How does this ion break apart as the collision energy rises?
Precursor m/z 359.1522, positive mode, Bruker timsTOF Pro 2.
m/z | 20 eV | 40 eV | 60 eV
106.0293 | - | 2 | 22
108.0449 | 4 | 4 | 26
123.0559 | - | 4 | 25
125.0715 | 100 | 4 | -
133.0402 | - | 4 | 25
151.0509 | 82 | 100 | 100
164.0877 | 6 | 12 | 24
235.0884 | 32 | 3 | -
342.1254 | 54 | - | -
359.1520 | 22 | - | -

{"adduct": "[M+H]+", "formula": "C18H19FN4O3", "smiles": "Cn1cc(C(N)=O)cc1C(=O)NC1CCCN(c2ccccc2F)C1=O"}
